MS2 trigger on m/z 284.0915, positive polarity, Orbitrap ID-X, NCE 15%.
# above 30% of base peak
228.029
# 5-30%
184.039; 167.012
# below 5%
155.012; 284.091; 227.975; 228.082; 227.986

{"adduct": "[M+H]+", "formula": "C11H14ClN5O2", "smiles": "CC(C)(C)OC(=O)NCc1nnc2ccc(Cl)nn12"}
